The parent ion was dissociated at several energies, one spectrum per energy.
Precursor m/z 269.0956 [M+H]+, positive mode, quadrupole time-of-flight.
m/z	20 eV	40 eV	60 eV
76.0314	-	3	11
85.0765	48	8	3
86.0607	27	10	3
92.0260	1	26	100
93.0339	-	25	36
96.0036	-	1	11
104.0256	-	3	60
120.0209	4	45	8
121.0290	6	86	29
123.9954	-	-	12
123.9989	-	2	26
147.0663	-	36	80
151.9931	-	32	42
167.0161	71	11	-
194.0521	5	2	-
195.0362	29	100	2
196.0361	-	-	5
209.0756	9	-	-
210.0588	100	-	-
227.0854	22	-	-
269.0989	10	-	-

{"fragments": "227.0854 C10H15N2O2S+, 210.0588 C10H12NO2S+, 195.0362 C9H9NO2S+, 167.0161 C8H7O2S+, 151.9931 C7H4O2S+, 147.0663 C9H9NO+, 123.9989 C6H4OS+, 104.0256 C7H4O+", "formula": "C12H16N2O3S", "smiles": "CC(=O)NCCNC(=O)c1ccc(S(C)=O)cc1"}
